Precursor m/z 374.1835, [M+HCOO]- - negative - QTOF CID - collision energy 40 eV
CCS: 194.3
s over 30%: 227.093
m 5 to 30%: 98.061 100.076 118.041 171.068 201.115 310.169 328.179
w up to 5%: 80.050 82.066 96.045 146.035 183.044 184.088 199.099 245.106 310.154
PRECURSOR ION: C18H24N5O4-
FORMULA: C17H23N5O2
RDBE: 9
GROUPS: alcohol, nitrile, urea, pyridine, piperidine
SMILES: N#Cc1ccc(N2CCC(NC(=O)N3CCCC(O)C3)CC2)nc1
NAME: N-[1-(5-cyanopyridin-2-yl)piperidin-4-yl]-3-hydroxypiperidine-1-carboxamide
